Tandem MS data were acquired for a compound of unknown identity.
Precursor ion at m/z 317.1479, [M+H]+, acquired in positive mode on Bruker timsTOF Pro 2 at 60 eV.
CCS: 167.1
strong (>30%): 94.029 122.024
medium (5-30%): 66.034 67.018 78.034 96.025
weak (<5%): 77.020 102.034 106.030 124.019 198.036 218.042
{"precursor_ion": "C15H20F3N2O2+", "formula": "C15H19F3N2O2", "rdbe": "6", "smiles": "CCC1(CNC(=O)c2cccnc2OC(C)C(F)(F)F)CC1"}
